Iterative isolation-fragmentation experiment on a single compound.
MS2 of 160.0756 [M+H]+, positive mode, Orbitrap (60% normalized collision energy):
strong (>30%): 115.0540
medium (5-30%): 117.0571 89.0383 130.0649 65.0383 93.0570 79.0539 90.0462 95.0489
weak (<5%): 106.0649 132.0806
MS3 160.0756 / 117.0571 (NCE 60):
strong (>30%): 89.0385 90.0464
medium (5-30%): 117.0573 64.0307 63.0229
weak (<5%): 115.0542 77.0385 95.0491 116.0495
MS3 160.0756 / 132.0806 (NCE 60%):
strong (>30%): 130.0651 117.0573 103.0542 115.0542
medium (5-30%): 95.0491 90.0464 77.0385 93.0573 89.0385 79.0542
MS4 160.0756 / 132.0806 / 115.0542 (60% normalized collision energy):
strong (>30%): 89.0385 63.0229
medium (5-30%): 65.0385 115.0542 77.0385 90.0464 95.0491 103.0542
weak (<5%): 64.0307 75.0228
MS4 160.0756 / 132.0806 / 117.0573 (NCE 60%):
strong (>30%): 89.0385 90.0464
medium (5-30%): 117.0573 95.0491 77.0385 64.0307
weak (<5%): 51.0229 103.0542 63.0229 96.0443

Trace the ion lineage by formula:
C10H10NO+, minus C2H3O gives C8H7N+
C10H10NO+, minus CO gives C9H10N+, minus H3N gives C9H7+
C10H10NO+, minus CO gives C9H10N+, minus CH3 gives C8H7N+
- Molecular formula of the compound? C10H9NO
- Proposed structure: c1c(N)cccc1-c1ccco1
- Molecule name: 3-(furan-2-yl)aniline
